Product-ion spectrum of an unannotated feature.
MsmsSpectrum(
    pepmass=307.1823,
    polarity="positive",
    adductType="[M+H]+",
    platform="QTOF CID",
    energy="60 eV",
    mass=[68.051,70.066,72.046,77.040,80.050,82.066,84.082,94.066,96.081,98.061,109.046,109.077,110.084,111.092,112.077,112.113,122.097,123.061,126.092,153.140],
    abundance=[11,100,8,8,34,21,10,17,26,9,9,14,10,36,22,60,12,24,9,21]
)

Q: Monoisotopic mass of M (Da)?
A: 306.1744
Q: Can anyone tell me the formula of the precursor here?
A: C17H24FN2O2+
Q: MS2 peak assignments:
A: 123.061 C8H8F+, 112.113 C7H14N+, 111.092 C6H11N2+, 96.081 C6H10N+, 70.066 C4H8N+
Q: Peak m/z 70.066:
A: C4H8N+
Q: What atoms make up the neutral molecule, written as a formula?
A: C17H23FN2O2
Q: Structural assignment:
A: CC(C)N1CCCC(N2CCOc3cccc(F)c3C2)C1=O
